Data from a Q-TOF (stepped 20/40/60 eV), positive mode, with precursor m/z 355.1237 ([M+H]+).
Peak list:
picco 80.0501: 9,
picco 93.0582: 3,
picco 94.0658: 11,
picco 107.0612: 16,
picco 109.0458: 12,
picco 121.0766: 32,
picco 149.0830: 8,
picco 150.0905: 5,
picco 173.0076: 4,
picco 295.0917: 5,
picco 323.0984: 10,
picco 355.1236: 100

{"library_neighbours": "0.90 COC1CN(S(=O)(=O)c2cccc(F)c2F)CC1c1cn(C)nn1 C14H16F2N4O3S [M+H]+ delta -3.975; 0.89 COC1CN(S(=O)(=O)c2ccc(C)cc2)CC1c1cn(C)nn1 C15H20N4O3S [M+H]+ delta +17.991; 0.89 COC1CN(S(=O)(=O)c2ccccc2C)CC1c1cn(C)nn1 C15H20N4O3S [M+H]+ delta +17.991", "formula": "C15H19FN4O3S", "rdbe": "8", "smiles": "COC1CN(S(=O)(=O)c2c(C)cccc2F)CC1c1cn(C)nn1", "name": "4-[(3S,4S)-1-(2-fluoro-6-methylbenzenesulfonyl)-4-methoxypyrrolidin-3-yl]-1-methyl-1H-1,2,3-triazole"}
